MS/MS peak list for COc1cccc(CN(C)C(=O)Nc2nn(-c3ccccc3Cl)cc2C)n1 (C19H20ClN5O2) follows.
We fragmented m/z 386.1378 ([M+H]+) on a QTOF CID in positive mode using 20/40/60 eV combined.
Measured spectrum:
mz,intensity,formula
122.0608,15,C7H8NO+
130.0655,4,
131.0736,4,
138.0117,3,
153.1031,39,C8H13N2O+
155.0614,8,
164.0272,3,
191.0383,4,C10H8ClN2+
234.0439,100,C11H9ClN3O+
